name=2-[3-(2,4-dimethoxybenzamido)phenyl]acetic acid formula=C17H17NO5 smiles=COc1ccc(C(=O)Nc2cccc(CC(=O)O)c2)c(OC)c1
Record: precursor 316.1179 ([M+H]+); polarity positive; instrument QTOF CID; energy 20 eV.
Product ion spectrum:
132.0445 | 8 (C8H6NO+); 165.0553 | 98 (C9H9O3+); 238.0868 | 9 (C15H12NO2+); 270.1128 | 100 (C16H16NO3+); 316.1185 | 83 (C17H18NO5+)
CCS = 173.1
